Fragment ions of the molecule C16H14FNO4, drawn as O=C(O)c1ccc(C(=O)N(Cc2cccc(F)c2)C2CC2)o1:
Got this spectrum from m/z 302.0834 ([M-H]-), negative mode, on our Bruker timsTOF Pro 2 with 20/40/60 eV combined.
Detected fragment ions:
95.014 | 100 C5H3O2-; 109.046 | 10 C7H6F-; 134.043 | 4 C8H5FN-; 135.023 | 4; 135.026 | 13 C8H4FO-; 147.063 | 6 C10H8F-; 159.060 | 4; 161.041 | 4 C10H6FO-; 175.045 | 11 C10H6FNO-; 175.055 | 7; 200.052 | 5 C12H7FNO-; 202.044 | 4 C12H7FO2-; 202.065 | 9; 203.051 | 8 C12H8FO2-; 214.104 | 15 C14H13FN-; 216.083 | 87 C13H11FNO-; 217.052 | 4; 230.060 | 6; 240.082 | 6 C15H11FNO-; 258.093 | 90 C15H13FNO2-
CCS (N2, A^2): 173.8
